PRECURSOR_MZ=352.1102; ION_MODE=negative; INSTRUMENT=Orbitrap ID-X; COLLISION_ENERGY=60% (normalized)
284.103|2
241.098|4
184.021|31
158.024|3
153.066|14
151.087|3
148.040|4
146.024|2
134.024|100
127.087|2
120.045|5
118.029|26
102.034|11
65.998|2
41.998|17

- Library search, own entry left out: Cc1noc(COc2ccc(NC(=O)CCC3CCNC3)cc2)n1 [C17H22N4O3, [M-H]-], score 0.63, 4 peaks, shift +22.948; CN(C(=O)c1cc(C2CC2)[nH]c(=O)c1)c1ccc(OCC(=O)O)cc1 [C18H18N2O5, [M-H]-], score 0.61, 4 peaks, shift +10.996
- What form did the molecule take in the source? [M-H]-
- What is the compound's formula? C16H17F2N3O4
- Which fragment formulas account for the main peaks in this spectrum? 153.066 C7H9N2O2-, 134.024 C7H4NO2-, 118.029 C7H4NO-, 102.034 C7H4N-, 41.998 CNO-
- Can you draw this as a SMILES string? NC(=O)C1(NC(=O)CN2C(=O)C(F)(F)Oc3ccccc32)CCCC1
